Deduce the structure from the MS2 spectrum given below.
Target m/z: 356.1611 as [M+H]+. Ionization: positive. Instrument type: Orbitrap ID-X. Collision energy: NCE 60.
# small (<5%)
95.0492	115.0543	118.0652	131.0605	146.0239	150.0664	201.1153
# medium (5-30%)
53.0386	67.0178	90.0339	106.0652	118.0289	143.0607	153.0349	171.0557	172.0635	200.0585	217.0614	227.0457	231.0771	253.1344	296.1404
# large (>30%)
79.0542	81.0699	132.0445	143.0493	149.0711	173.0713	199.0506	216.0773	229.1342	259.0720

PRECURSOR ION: C19H22N3O4+
FORMULA: C19H21N3O4
SMILES: C(=O)(c1ccc(-n2[nH]c(CC(=O)OC)cc2=O)cc1)N1C2CCC1CC2
